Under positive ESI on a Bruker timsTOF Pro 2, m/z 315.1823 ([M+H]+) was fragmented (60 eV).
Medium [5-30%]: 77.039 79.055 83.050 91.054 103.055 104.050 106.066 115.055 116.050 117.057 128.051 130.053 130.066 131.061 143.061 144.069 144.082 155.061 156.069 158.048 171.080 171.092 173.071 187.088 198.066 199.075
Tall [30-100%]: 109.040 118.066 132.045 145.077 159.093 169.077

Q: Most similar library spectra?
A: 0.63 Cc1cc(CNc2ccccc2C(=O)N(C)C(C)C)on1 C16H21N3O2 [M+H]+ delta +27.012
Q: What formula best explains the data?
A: C17H22N4O2
Q: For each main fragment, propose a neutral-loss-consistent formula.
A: 145.077 C9H9N2+, 118.066 C8H8N+, 109.040 C5H5N2O+
Q: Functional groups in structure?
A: amide; primary amine; benzene ring; pyrazole
Q: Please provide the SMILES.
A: Cc1cc(C(=O)Nc2cccc(CN)c2)n(C2CCOCC2)n1
